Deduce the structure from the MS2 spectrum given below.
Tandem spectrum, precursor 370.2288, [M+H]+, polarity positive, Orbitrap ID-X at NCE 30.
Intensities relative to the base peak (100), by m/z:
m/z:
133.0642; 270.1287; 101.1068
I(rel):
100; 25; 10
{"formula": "C22H28FN3O", "smiles": "Cc1ccc(C(=O)NCC(c2ccc(F)cc2)N2CCN(C)CC2)cc1C"}
